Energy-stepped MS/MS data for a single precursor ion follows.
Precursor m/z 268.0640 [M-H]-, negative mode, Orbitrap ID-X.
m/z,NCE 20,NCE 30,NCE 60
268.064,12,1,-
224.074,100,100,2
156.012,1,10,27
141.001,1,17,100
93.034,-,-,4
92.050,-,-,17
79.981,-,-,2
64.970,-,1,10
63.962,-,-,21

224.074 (C11H14NO2S-) is most intense at low collision energy but is overtaken by 141.001 (C6H5O2S-) at high collision energy.
Q: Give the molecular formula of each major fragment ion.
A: 224.074 C11H14NO2S-, 156.012 C6H6NO2S-, 141.001 C6H5O2S-, 92.050 C6H6N-, 64.970 HO2S-, 63.962 O2S-
Q: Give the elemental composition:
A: C12H15NO4S
Q: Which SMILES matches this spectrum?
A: O=C(O)C1CCCN(S(=O)(=O)c2ccccc2)C1
